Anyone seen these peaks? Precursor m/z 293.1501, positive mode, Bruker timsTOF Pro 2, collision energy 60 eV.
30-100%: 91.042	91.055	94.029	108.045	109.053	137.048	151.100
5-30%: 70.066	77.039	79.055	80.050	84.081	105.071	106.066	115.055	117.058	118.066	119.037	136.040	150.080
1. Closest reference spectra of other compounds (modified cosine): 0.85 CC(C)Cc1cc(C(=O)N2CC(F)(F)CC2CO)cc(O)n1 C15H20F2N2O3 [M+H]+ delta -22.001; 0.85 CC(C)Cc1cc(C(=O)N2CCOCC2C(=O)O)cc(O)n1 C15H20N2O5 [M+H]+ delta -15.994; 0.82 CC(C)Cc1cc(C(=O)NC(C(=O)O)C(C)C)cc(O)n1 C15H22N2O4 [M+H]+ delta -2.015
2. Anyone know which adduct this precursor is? [M+H]+
3. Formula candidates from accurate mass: C15H26ClFS (+0.2 ppm), C15H20N2O4 (+1.8 ppm), C8H17F5N6 (-2.3 ppm), C18H19F3 (-3.6 ppm), C8H17FN8O3 (+7.0 ppm); 23 CHNOPSFCl formulas within 10 ppm
4. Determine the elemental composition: C15H20N2O4
5. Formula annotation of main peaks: 151.100 C9H13NO+; 137.048 C7H7NO2+; 109.053 C6H7NO+; 108.045 C6H6NO+; 91.042 C6H5N+
6. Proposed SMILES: CC(C)Cc1cc(C(=O)N2CCCC2C(=O)O)cc(O)n1
